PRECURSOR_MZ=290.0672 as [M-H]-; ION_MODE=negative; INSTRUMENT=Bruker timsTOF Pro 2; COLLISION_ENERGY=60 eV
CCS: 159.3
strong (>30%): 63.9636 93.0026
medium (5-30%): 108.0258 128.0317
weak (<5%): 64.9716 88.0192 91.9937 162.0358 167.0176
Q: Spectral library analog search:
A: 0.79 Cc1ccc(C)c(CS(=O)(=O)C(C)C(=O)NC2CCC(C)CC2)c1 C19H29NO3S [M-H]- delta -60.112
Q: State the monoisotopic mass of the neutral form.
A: 291.0741
Q: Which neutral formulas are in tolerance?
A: C12H15F2NO3S (+1.4 ppm), C8H14N5O5P (+4.2 ppm), C9H14ClF4N3O (-5.8 ppm); 41 CHNOPSFCl formulas within 10 ppm
Q: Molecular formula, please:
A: C12H15F2NO3S
Q: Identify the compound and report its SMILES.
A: CC(C)S(=O)(=O)C(C)C(=O)Nc1cc(F)ccc1F
Q: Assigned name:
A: N-(2,5-difluorophenyl)-2-(propane-2-sulfonyl)propanamide
